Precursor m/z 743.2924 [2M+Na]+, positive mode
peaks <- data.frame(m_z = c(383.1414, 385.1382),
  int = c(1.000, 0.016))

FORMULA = C19H24N2O3S
INSTRUMENT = Bruker timsTOF Pro 2
COLLISION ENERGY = 40 eV
CCS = 260.8
